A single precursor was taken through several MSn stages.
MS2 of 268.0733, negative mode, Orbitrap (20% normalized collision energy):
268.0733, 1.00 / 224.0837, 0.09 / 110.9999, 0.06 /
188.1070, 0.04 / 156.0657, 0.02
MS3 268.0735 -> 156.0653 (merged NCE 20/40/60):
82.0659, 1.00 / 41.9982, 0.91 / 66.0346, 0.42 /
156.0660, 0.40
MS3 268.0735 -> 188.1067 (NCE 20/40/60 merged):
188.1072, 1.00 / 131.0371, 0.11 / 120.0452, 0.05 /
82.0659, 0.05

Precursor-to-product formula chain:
C13H15ClNO3- -(CHClO2)-> C12H14NO-
Which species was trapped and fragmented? [M-H]-
Top-ranked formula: C13H16ClNO3
Molecular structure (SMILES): CC(C)CC(NC(=O)c1ccccc1Cl)C(=O)O
